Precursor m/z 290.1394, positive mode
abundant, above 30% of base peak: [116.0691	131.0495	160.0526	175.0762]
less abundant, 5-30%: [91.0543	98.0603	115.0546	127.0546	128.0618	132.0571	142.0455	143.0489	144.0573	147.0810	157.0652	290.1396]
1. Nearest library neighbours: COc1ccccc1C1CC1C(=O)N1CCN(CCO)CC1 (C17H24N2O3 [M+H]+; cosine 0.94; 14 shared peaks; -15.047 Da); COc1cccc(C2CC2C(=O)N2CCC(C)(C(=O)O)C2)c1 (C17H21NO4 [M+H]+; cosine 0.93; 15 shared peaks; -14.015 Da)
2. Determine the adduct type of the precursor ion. [M+H]+
3. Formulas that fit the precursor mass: C16H19NO4 (+2.5 ppm), C14H24FNS2 (-4.5 ppm), C11H19F4NO3 (+7.0 ppm); 22 CHNOPSFCl formulas within 10 ppm
4. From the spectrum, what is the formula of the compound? C16H19NO4
5. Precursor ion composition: C16H20NO4+
6. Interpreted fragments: 175.0762 C11H11O2+, 160.0526 C10H8O2+, 116.0691 C5H10NO2+
7. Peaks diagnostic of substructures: 91.0543 = benzyl/tropylium
8. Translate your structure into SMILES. OC(=O)C1CCN(C(=O)C2CC2c2cccc(OC)c2)C1
9. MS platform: Bruker timsTOF Pro 2
10. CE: stepped 20/40/60 eV
11. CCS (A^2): 171.6
